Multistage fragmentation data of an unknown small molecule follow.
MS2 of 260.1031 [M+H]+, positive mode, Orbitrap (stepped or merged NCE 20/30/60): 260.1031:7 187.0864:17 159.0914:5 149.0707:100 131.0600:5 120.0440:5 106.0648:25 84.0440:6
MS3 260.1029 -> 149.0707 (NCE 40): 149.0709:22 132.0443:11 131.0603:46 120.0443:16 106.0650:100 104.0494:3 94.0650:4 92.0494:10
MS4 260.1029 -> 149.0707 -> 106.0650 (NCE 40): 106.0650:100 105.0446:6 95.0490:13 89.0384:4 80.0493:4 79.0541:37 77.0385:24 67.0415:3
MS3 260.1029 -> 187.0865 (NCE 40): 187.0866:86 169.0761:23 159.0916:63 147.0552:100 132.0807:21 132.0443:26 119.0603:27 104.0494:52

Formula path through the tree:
C13H14N3O3+ -(C5H5NO2)-> C8H9N2O+ -(CHNO)-> C7H8N+
C13H14N3O3+ -(C2H3NO2)-> C11H11N2O+
- Give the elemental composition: C13H13N3O3
- Structure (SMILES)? Nc1ccc2c(c1)C(=O)N(C1CCC(=O)NC1=O)C2
